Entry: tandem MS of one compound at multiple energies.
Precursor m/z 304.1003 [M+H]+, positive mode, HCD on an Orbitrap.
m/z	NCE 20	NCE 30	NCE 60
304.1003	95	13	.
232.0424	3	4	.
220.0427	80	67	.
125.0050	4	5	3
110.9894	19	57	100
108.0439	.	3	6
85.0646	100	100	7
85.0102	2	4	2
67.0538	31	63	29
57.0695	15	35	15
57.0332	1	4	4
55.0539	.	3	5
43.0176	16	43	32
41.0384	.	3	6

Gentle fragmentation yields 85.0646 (C5H9O+) as the main ion, while stronger fragmentation makes 110.9894 (C5H3OS+) the main ion.
{"fragments": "220.0427 C11H10NO2S+; 110.9894 C5H3OS+; 85.0646 C5H9O+; 67.0538 C5H7+; 57.0695 C4H9+; 43.0176 C2H3O+", "formula": "C16H17NO3S", "smiles": "C1COC(COc2ccc(NC(=O)c3cccs3)cc2)C1"}
